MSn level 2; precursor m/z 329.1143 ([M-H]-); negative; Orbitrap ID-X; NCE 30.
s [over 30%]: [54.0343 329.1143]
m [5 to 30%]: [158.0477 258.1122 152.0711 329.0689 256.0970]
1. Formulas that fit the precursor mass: C17H18N2O5 (0.0 ppm), C23H16F2 (-1.3 ppm), C18H22N2S2 (-2.6 ppm), C14H25ClF2O2S (-4.9 ppm), C10H16ClFN10 (-4.9 ppm); 33 CHNOPSFCl formulas within 5 ppm
2. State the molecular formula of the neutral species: C17H18N2O5
3. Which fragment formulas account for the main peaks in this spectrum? 158.0477 C9H6N2O-, 152.0711 C8H10NO2-, 54.0343 C3H4N-
